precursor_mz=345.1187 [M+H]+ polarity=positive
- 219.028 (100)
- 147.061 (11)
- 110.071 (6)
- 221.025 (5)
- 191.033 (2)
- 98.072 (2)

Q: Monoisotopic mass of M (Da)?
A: 344.1107
Q: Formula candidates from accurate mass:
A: C17H17FN4OS (+2.1 ppm), C10H22Cl2N6O3 (-4.7 ppm), C8H16F3N8O2P (+8.2 ppm), C16H25ClN2S2 (-9.7 ppm), C11H16N6O7 (+9.8 ppm); 80 CHNOPSFCl formulas within 10 ppm
Q: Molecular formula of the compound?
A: C17H17FN4OS
Q: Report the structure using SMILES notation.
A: Cc1sc(C(=O)NCc2nnc(C)n2C)cc1-c1ccc(F)cc1
Q: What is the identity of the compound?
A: N-[(4,5-dimethyl-4H-1,2,4-triazol-3-yl)methyl]-4-(4-fluorophenyl)-5-methylthiophene-2-carboxamide
Q: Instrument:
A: Bruker timsTOF Pro 2
Q: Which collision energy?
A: 40 eV
Q: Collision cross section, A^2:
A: 189.7
